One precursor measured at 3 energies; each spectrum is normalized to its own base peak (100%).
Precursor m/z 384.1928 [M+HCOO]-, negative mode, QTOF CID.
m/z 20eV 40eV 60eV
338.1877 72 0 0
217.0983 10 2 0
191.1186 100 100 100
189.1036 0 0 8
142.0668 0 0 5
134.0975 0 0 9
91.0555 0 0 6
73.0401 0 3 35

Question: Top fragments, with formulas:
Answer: 338.1877 C20H24N3O2-; 191.1186 C11H15N2O-; 73.0401 C2H5N2O-
Question: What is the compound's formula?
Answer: C20H25N3O2
Question: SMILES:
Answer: Cc1ccc(CNC(=O)NCC(=O)NCCCc2ccccc2)cc1
